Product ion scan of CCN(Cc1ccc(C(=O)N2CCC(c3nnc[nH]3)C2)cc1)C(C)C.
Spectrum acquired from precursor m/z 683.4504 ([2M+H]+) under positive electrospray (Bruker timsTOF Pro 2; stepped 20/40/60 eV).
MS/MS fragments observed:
dominant (>30%) | 255.125 [C14H15N4O+] 342.230 [C19H28N5O+]
intermediate (5-30%) | 227.130 [C13H15N4+]
minor (<5%) | 137.083 [C6H9N4+]
CCS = 264.2
